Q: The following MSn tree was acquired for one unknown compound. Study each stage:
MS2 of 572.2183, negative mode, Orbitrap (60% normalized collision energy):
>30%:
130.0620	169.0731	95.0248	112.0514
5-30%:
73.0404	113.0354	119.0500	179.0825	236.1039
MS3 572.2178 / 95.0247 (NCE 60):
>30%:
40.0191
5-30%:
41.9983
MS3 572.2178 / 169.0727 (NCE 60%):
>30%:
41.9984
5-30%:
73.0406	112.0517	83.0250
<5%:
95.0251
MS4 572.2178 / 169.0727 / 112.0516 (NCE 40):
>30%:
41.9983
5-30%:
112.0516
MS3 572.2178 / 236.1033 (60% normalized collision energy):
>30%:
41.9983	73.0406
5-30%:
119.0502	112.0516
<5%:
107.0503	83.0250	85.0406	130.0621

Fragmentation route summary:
C27H34N5O7S-, minus C23H31N3O6S gives C4H3N2O-
C27H34N5O7S-, minus C21H25NO5S gives C6H9N4O2-, minus C2H3NO gives C4H6N3O-
C27H34N5O7S-, minus C16H20N2O4S gives C11H14N3O3-
{"adduct": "[M-H]-", "formula": "C27H35N5O7S", "class": "Amino acids, peptides, and analogues", "np_class": "Amino acids and Peptides / Small peptides / Tripeptides", "smiles": "CSCCC(NC(=O)C(Cc1ccccc1)NC(=O)CNC(=O)CNC(=O)C(N)Cc1ccc(O)cc1)C(=O)O", "name": "MET-enkephalin"}
